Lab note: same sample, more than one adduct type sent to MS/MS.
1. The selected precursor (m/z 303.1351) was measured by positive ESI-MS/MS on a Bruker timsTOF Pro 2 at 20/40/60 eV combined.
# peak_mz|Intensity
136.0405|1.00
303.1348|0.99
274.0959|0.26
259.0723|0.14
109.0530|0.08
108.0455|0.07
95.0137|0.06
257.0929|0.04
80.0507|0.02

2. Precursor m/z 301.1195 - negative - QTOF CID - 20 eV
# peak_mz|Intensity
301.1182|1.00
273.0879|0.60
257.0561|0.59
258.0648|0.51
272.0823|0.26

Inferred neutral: 302.1278 from 303.1351 as [M+H]+; 302.1268 from 301.1195 as [M-H]-
- What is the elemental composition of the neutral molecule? C16H18N2O4
- Peak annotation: from the [M+H]+ precursor, 274.0959 C14H14N2O4+; 259.0723 C13H11N2O4+; 136.0405 C7H6NO2+; 109.0530 C6H7NO+; 108.0455 C6H6NO+
- Connectivity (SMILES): CCOc1ccc(OC)cc1NC(=O)c1ccc(=O)n(C)c1
